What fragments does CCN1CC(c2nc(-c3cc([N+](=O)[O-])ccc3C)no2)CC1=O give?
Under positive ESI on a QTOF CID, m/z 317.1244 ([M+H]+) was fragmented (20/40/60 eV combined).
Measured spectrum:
112.076 / 100 = C6H10NO+
317.125 / 53 = C15H17N4O4+
84.045 / 45 = C4H6NO+
140.071 / 8
84.082 / 3 = C5H10N+
132.070 / 2 = C8H8N2+
Collision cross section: 179.9
